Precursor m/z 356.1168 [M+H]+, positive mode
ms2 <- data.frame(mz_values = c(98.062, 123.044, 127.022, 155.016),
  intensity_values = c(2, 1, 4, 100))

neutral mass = 355.1090
formula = C16H21NO6S
precursor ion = C16H22NO6S+
smiles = COc1ccc(S(=O)(=O)CC(C)C(=O)N2CCC(C(=O)O)C2)cc1
name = 1-[3-(4-methoxybenzenesulfonyl)-2-methylpropanoyl]pyrrolidine-3-carboxylic acid
instrument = Bruker timsTOF Pro 2
collision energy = 40 eV
ccs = 180.9
